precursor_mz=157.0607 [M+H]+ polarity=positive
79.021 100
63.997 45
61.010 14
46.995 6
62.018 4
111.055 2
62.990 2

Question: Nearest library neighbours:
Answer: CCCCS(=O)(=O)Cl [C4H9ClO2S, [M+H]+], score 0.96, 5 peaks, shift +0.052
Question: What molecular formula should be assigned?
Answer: C6H8N2O3
Question: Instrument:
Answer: Orbitrap ID-X
Question: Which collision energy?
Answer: NCE 45
